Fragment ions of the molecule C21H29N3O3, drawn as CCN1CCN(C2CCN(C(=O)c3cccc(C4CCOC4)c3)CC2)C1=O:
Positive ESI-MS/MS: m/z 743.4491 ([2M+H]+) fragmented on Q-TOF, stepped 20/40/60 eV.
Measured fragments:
Product m/z: 175.075 372.229
Int.: 0.05 1.00
label: [C11H11O2+] [C21H30N3O3+]
CCS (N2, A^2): 263.1
